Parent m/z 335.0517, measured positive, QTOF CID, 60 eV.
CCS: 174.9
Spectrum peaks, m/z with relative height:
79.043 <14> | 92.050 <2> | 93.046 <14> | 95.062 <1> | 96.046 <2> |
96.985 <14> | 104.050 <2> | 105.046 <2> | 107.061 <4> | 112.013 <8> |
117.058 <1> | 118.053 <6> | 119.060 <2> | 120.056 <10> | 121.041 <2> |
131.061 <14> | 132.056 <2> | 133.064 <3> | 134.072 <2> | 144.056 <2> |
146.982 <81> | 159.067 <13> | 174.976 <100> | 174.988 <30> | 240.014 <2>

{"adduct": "[M+H]+", "formula": "C15H9ClF2N4O", "smiles": "O=C(Nc1ccnn1-c1ccncc1)c1ccc(F)c(Cl)c1F", "name": "3-chloro-2,4-difluoro-N-[1-(pyridin-4-yl)-1H-pyrazol-5-yl]benzamide"}
